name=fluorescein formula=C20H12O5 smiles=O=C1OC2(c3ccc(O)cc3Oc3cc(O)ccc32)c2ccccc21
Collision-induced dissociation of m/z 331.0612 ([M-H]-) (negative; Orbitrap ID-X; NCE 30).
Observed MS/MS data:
high | 286.0627 [C19H10O3-], 287.0704 [C19H11O3-]
mid | 243.0806 [C18H11O-], 259.0753 [C18H11O2-], 331.0602 [C20H11O5-]
low | 285.0547 [C19H9O3-]
